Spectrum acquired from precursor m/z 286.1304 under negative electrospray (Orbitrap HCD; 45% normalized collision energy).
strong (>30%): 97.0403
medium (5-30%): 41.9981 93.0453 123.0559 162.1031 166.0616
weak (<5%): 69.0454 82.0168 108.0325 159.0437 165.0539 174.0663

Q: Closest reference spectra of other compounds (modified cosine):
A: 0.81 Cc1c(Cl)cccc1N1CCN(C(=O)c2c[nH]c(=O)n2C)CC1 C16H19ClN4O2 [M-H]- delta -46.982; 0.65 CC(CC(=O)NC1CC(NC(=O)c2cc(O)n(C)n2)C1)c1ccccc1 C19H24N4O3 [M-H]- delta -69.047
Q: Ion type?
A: [M-H]-
Q: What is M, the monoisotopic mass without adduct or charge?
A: 287.1382
Q: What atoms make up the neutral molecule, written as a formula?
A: C14H17N5O2
Q: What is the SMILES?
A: Cn1c(C(=O)N2CCN(c3ccncc3)CC2)c[nH]c1=O
